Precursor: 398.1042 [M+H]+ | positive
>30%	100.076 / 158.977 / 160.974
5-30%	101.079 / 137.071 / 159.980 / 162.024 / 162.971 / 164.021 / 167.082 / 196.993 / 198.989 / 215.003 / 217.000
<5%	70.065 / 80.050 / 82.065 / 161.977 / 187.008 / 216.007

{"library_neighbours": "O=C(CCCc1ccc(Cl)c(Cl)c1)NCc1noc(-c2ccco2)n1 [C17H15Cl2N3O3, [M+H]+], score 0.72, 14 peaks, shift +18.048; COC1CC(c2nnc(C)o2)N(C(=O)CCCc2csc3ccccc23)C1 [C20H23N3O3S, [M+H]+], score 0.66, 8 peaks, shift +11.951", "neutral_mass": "397.0960", "candidate_formulas": "C11H21Cl2N9OS (+0.6 ppm), C10H21ClN9O2PS (+1.1 ppm), C18H21Cl2N3O3 (+2.3 ppm), C17H15N7O3S (+3.1 ppm); 171 CHNOPSFCl formulas within 10 ppm", "formula": "C18H21Cl2N3O3", "smiles": "Cc1noc(C2(NC(=O)CCCc3ccc(Cl)c(Cl)c3)CCOCC2)n1", "instrument": "Bruker timsTOF Pro 2", "collision_energy": "40 eV", "ccs": "178.7"}
